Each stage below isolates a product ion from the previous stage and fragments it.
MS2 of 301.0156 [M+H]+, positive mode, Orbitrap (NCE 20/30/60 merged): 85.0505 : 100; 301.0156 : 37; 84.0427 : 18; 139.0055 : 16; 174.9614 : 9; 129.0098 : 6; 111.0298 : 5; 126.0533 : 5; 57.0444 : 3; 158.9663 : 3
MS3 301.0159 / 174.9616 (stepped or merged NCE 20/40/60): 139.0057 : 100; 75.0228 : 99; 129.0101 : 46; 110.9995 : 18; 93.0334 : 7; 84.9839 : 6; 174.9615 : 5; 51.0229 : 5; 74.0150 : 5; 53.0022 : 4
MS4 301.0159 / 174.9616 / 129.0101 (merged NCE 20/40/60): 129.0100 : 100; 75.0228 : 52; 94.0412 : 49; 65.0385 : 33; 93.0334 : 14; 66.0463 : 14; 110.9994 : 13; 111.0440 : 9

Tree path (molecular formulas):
C10H10ClN4O3S+, minus C4H6N4O gives C6H4ClO2S+
1. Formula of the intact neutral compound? C10H9ClN4O3S
2. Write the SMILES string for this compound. O=C(CS(=O)(=O)c1ccc(Cl)cc1)Nc1ncn[nH]1
